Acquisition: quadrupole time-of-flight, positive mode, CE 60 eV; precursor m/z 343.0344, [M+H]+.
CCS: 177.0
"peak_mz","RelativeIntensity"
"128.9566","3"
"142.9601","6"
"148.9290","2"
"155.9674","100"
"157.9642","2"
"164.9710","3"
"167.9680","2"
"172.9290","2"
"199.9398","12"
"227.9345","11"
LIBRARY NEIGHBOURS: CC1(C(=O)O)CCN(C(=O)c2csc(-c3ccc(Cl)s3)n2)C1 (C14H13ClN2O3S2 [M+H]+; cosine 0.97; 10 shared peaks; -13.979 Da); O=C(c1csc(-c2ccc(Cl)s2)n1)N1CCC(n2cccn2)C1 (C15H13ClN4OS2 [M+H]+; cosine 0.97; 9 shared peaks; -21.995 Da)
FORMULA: C14H15ClN2O2S2
FRAGMENTS: 227.9345 C8H3ClNOS2+; 199.9398 C7H3ClNS2+
SMILES: COC1CCN(C(=O)c2csc(-c3ccc(Cl)s3)n2)CC1
